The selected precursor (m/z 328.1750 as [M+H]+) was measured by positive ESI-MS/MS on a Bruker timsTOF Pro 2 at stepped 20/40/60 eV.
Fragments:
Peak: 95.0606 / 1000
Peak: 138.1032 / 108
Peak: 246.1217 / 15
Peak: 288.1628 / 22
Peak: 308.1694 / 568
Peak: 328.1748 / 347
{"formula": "C15H20F3N5", "rdbe": "7", "smiles": "CN(Cc1cnn(C)c1)CC1CCc2nc(C(F)(F)F)cn2C1"}
